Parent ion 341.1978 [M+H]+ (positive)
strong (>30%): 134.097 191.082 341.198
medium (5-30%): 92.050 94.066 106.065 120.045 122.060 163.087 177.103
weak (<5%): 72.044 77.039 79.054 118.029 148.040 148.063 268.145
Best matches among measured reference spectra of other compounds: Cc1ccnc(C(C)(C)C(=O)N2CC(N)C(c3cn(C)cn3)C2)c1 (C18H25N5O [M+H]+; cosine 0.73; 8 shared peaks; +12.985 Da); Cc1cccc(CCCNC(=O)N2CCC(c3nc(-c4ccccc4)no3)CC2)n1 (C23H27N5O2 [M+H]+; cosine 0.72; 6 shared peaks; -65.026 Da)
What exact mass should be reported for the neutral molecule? 340.1899
Formulas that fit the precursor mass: C19H24N4O2 (+1.8 ppm), C12H21FN10O (+6.3 ppm), C19H29FO2S (+9.7 ppm); 37 CHNOPSFCl formulas within 10 ppm
Determine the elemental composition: C19H24N4O2
Elemental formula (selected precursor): C19H25N4O2+
In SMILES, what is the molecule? c1cc(C(=O)NCCCc2ncccc2C)c(C)nc1C(=O)N(C)C
Which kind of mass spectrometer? Bruker timsTOF Pro 2
CE: 20/40/60 eV combined
Collision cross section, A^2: 192.2
